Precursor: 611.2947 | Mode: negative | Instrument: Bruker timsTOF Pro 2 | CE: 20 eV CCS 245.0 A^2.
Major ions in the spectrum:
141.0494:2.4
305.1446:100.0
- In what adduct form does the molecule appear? [2M-H]-
- Proposed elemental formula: C15H22N4OS
- Give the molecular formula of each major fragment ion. 305.1446 C15H21N4OS-
- Functional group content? nitrile, urea, thiazole
- SMILES: CCc1nc(NC(=O)NCC2CCC(C#N)CC2)sc1C
